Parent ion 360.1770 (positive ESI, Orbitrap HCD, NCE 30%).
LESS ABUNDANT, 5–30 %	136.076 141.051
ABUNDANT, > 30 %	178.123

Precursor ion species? [M+H-H2O]+. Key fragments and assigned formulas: 178.123 C11H16NO+, 141.051 C8H7F2+, 136.076 C8H10NO+. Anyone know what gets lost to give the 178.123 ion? C10H8F2O. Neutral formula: C21H25F2NO3. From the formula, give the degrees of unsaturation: 9. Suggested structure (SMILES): CC(C)Oc1ccc(C(O)CNC(=O)CC(C)c2ccc(F)cc2F)cc1.
